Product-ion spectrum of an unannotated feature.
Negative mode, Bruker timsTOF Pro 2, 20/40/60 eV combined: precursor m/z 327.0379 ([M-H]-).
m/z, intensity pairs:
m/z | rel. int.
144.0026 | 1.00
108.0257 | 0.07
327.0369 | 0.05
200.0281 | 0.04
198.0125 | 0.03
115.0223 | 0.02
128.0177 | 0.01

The [M-H]- assignment implies a neutral mass of 327.0379 + 1.0073 = 328.0452 Da.
Accurate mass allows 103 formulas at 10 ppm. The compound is C14H14ClFN2O2S (+1.0 ppm, 8 rings plus double bonds).
The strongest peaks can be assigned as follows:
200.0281 C9H8ClFNO-, loss of C5H5NOS
198.0125 C9H6ClFNO-, loss of C5H7NOS
144.0026 C6H4ClFN-, loss of C8H9NO2S
108.0257 C6H3FN-, loss of C8H10ClNO2S
Give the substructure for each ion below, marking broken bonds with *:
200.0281 *C(C)C(=O)Nc1ccc(F)cc1Cl
198.0125 *C(C)C(=O)Nc1ccc(F)cc1Cl
144.0026 *Nc1ccc(F)cc1Cl
108.0257 *Nc1ccc(F)cc1*
We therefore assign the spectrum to Cc1cc(CSC(C)C(=O)Nc2ccc(F)cc2Cl)on1, a compound of formula C14H14ClFN2O2S.
